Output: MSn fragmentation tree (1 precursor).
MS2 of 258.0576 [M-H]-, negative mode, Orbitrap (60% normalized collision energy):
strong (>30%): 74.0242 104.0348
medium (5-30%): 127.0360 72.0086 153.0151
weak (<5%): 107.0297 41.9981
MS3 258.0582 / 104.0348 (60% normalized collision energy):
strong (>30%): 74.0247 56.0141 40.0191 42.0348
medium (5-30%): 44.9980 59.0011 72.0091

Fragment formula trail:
C11H10F2NO4-, minus C8H4F2O gives C3H6NO3-
formula	C11H11F2NO4
smiles	O=C(Cc1ccc(F)c(F)c1)NC(CO)C(=O)O
